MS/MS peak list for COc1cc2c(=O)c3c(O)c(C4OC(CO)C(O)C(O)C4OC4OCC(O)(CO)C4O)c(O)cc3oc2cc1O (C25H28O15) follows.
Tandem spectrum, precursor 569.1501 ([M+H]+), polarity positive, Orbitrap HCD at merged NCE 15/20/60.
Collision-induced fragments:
ions:
  - [287.055, 79.2, "C15H11O6+"]
  - [313.071, 34.7, "C17H13O6+"]
  - [317.065, 72.7, "C16H13O7+"]
  - [341.065, 37.7, "C18H13O7+"]
  - [371.076, 33.6, "C19H15O8+"]
  - [401.086, 27.6, "C20H17O9+"]
  - [419.097, 74.2, "C20H19O10+"]
  - [437.108, 100.0, "C20H21O11+"]
